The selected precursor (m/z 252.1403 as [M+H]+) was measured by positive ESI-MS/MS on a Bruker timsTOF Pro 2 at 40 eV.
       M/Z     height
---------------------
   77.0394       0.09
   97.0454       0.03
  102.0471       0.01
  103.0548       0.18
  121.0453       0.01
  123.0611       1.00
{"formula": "C14H18FNO2", "smiles": "N1(Cc2cc(F)ccc2C)CCCCC1C(=O)O", "name": "1-[(5-fluoro-2-methylphenyl)methyl]piperidine-2-carboxylic acid"}
